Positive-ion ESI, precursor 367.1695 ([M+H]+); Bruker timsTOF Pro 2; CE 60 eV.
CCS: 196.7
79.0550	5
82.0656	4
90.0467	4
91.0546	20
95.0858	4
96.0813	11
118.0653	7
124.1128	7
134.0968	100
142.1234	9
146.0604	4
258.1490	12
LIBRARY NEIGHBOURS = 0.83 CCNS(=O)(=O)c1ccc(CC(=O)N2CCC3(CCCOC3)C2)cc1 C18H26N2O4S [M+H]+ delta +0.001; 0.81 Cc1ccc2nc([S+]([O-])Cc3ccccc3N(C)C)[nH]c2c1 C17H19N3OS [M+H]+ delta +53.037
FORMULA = C18H26N2O4S
DIAGNOSTIC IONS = 91.0546 = benzyl/tropylium
GROUPS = amide, sulfonamide, benzene ring, pyrrolidine
SMILES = C1CC2(CCCOC2)CN1C(=O)Cc1ccc(S(=O)(=O)N(C)C)cc1
NAME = N,N-dimethyl-4-(2-{7-oxa-2-azaspiro[4.5]decan-2-yl}-2-oxoethyl)benzene-1-sulfonamide
